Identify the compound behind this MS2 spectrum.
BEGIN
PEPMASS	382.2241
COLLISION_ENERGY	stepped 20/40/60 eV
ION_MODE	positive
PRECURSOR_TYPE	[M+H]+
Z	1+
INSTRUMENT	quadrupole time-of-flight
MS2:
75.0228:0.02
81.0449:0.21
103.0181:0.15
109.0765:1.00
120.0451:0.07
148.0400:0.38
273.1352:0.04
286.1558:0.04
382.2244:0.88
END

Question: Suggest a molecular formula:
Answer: C21H27N5O2
Question: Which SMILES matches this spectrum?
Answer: CCn1ccnc1CN(C(=O)c1ccc(C(N)=O)cc1)C1CC12CCNCC2
